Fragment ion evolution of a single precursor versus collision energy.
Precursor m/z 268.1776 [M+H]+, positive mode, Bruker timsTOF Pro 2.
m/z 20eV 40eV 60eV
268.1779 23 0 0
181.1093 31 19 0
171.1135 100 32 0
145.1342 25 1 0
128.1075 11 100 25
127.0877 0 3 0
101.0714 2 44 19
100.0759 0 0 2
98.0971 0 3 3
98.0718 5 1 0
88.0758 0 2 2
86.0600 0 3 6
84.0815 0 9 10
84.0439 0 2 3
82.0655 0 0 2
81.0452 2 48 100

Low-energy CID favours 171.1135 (C8H15N2O2+), whereas high-energy CID favours 81.0452 (C4H5N2+).
FORMULA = C12H21N5O2
SMILES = CC(CN1CCOCC1)NC(=O)NCc1cc[nH]n1
NAME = 1-[1-(morpholin-4-yl)propan-2-yl]-3-[(1H-pyrazol-3-yl)methyl]urea
